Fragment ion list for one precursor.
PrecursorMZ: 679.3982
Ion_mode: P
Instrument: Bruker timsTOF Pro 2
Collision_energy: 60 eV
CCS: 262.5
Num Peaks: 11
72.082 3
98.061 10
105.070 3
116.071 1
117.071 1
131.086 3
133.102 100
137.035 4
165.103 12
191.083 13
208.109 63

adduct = [2M+H]+
formula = C20H25N3O2
groups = amide, benzene ring, pyrrolidine
smiles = Cc1cccc(C(C)NC(=O)c2c[nH]c(C(=O)N3CCCC3)c2)c1C
